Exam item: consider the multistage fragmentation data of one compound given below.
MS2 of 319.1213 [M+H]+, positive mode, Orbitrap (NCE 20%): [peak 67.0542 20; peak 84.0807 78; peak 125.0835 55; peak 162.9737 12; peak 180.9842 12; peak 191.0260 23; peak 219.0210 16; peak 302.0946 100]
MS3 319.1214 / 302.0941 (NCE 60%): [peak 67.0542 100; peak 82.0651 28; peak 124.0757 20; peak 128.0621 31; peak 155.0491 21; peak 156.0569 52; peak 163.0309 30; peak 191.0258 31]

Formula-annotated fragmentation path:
C17H20ClN2O2+, minus H3N gives C17H17ClNO2+
- Top-ranked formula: C17H19ClN2O2
- Best-matching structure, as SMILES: c1cccc2c(Cl)ccc(OCC(=O)NCC(N)C3CC3)c12
